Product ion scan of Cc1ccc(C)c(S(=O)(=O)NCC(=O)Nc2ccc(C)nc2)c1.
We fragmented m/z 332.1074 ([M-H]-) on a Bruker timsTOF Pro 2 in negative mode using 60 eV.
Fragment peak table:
abundant, >30%: m/z 107.0618 [C6H7N2-]
less abundant, 5-30%: m/z 78.9735 [HNO2S-], 79.9811 [H2NO2S-], 184.0437 [C8H10NO2S-]
low abundance, <5%: m/z 80.0508 [C5H6N-], 105.0705 [C8H9-], 120.0818, 121.0658, 169.0327 [C8H9O2S-]
CCS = 182.0
